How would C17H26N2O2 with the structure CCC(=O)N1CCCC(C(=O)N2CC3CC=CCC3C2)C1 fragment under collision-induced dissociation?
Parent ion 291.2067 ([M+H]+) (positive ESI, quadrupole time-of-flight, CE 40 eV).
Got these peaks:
strong (>30%): 84.081 [C5H10N+] 112.076 [C6H10NO+] 124.113 [C8H14N+] 235.181 [C14H23N2O+]
medium (5-30%): 136.113 [C9H14N+] 140.108 [C8H14NO+] 168.103 [C9H14NO2+] 206.155 [C13H20NO+] 273.196 [C17H25N2O+]
weak (<5%): 95.086 [C7H11+] 218.154 [C14H20NO+] 291.208 [C17H27N2O2+]
